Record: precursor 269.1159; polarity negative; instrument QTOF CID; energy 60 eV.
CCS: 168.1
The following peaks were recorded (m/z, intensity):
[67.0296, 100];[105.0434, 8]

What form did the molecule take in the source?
[M-H]-
Molecular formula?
C13H14N6O
What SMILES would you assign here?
Cn1cnc2cc(C(=O)NCCn3ccnc3)cnc21
